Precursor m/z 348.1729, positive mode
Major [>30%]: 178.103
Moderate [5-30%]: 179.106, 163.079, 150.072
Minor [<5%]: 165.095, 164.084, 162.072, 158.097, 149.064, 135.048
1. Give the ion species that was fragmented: [M+H]+
2. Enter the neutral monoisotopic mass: 347.1645
3. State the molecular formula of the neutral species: C18H22FN3O3
4. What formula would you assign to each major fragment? 178.103 C11H13FN+; 163.079 C10H10FN+; 162.072 C10H9FN+; 150.072 C9H9FN+
5. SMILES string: COC1(c2nnc(CN3CCCc4ccc(F)c(C)c43)o2)CCOC1
6. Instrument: Bruker timsTOF Pro 2
7. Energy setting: 40 eV
8. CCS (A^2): 185.2
